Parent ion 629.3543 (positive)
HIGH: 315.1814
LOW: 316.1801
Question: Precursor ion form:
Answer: [2M+H]+
Question: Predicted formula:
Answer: C17H22N4O2
Question: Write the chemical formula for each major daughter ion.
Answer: 315.1814 C17H23N4O2+
Question: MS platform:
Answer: Bruker timsTOF Pro 2
Question: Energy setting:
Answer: 20 eV
Question: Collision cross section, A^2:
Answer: 257.6
